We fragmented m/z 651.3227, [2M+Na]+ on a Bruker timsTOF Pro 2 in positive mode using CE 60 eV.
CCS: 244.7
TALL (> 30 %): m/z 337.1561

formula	C15H26N2O3S
